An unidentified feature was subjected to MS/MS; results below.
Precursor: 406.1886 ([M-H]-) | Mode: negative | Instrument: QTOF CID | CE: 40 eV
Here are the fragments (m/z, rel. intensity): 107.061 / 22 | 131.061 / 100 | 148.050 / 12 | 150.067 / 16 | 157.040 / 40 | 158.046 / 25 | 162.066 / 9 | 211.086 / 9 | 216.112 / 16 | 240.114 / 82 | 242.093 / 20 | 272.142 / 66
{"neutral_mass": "407.1957", "precursor_ion": "C22H24N5O3-", "fragments": "272.142 C15H18N3O2-, 240.114 C14H14N3O-, 131.061 C8H7N2-", "formula": "C22H25N5O3", "smiles": "COC1(c2nc(Cc3ccccc3)no2)CCN(C(=O)c2n[nH]c3c2CCC3)CC1"}
